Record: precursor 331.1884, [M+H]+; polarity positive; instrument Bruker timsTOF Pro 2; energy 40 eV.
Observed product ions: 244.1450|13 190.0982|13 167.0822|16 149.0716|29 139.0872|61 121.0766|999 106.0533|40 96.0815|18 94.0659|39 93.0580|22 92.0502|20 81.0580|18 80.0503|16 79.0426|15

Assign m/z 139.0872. C7H11N2O+. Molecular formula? C16H22N6O2. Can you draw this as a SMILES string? CN(C)c1ccnc(C(=O)N2CCCC(O)(Cn3ccnn3)C2)c1.
